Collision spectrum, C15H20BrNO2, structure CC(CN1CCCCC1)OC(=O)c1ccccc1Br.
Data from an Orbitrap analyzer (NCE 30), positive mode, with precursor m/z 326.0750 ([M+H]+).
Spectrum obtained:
(326.0750,13) "C15H21BrNO2+" | (240.9859,25) "C10H10BrO2+" | (182.9440,26) "C7H4BrO+" | (126.1276,100) "C8H16N+"
